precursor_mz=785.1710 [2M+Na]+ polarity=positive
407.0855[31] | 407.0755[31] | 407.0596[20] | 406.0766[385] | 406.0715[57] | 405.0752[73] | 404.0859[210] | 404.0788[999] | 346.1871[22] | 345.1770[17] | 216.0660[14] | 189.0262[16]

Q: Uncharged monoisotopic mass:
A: 381.0892
Q: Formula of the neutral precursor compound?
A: C17H17ClFN3O4
Q: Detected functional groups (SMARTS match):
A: amide, urea, benzene ring, morpholine, furan, aryl fluoride, aryl chloride
Q: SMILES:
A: c1(C(N)=O)ccc(CNC(=O)N2CCOC(c3ccc(F)c(Cl)c3)C2)o1
Q: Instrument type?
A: Bruker timsTOF Pro 2
Q: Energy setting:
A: 40 eV
Q: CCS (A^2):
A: 255.6
